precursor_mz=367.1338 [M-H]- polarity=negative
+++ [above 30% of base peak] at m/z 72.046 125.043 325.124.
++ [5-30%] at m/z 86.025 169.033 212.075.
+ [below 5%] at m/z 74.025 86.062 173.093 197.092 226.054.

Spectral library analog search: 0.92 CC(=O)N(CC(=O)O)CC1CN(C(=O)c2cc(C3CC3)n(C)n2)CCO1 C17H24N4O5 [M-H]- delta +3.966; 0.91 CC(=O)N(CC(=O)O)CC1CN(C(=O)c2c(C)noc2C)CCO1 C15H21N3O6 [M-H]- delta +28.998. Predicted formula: C17H24N2O5S. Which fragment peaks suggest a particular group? 74.025 = glycinate. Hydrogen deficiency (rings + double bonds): 7. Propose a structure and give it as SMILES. CCc1sc(C(=O)N2CCOC(CN(CC(=O)O)C(C)=O)C2)cc1C. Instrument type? Bruker timsTOF Pro 2. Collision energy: 40 eV. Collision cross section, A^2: 186.0.
